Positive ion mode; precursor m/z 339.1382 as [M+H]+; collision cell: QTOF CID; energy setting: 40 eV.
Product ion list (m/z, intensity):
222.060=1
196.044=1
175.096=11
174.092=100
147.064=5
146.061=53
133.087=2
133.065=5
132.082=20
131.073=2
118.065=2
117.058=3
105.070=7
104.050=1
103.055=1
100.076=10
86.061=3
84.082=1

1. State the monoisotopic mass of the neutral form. 338.1300
2. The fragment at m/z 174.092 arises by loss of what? C5H11NO3S
3. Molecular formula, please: C16H22N2O4S
4. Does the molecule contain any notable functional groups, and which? amide; sulfonamide; benzene ring; morpholine
5. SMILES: CC(=O)N1CCCc2ccc(S(=O)(=O)N3CCOCC3C)cc21
